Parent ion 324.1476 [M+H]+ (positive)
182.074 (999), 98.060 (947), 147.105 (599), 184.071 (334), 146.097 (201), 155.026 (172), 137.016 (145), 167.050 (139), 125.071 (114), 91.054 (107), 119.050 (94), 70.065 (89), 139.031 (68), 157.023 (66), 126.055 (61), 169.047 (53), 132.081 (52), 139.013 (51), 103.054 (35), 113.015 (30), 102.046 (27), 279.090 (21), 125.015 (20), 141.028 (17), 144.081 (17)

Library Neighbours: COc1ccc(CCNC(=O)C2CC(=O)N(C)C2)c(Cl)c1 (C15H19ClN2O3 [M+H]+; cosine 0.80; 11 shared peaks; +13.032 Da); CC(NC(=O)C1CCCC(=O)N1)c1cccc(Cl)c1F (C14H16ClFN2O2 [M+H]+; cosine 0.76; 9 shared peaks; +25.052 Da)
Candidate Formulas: C16H22ClN3O2 (+0.8 ppm), C14H18F5N3 (-5.5 ppm), C13H22FNO7 (+7.1 ppm); 35 CHNOPSFCl formulas within 10 ppm
Formula: C16H22ClN3O2
Fragments: 182.074 C10H13ClN+, 147.105 C10H13N+, 146.097 C10H12N+, 137.016 C8H6Cl+, 98.060 C5H8NO+
Diagnostic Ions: 91.054 = benzyl/tropylium, 70.065 = pyrrolinium (proline/pyrrolidine immonium)
Smiles: CN(C)CC(NC(=O)CN1CCCC1=O)c1ccc(Cl)cc1
Instrument: Bruker timsTOF Pro 2
Collision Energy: 40 eV
Ccs: 177.3
